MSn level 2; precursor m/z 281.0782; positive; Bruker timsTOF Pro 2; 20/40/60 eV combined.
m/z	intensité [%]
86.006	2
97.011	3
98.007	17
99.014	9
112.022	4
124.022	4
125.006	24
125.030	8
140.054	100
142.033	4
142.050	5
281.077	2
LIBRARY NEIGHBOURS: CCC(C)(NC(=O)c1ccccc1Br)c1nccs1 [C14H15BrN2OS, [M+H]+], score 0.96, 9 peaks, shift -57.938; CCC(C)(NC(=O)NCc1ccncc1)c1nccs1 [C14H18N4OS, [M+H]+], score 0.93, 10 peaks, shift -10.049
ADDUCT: [M+H]+
CANDIDATE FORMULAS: C7H13ClF4N4O (-1.7 ppm), C13H16N2OS2 (+1.9 ppm), C18H10F2O (+3.4 ppm), C9H17Cl2F3N2 (-4.2 ppm), C9H16ClF3O4 (+7.1 ppm); 49 CHNOPSFCl formulas within 10 ppm
FORMULA: C13H16N2OS2
RDBE: 7
SMILES: CCC(C)(NC(=O)c1ccc(C)s1)c1nccs1
